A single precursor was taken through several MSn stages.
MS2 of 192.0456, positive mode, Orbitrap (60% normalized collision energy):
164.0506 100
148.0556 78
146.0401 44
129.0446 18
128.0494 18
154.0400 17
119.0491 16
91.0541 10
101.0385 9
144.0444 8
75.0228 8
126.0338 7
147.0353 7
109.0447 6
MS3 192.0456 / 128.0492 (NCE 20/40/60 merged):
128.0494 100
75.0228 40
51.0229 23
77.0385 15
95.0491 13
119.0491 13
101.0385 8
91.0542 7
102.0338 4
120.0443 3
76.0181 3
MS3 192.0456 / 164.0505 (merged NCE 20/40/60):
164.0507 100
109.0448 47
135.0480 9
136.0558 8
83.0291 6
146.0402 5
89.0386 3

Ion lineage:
C10H7FNO2+, minus CHFO2 gives C9H6N+
C10H7FNO2+, minus CO gives C9H7FNO+
Adduct: [M+H]+
Formula: C10H6FNO2
Smiles: O=C(O)c1cnc2ccc(F)cc2c1
Name: 6-Fluoroquinoline-3-carboxylic acid
